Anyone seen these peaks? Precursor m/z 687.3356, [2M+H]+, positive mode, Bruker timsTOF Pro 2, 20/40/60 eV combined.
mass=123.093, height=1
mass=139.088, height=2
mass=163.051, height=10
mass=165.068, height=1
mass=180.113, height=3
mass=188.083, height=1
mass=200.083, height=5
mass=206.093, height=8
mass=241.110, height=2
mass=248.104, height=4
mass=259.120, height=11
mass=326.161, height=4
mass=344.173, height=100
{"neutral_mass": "343.1644", "formula": "C17H21N5O3", "precursor_ion": "C34H43N10O6+", "fragments": "344.173 C17H22N5O3+, 259.120 C13H15N4O2+, 206.093 C10H12N3O2+, 200.083 C11H10N3O+, 163.051 C8H7N2O2+", "name": "5-[3-(3,5-dimethyl-1H-pyrazol-4-yl)morpholine-4-carbonyl]-N-methylpyridine-2-carboxamide", "smiles": "O=C(c1ccc(C(=O)NC)nc1)N1CCOCC1c1c(C)n[nH]c1C"}
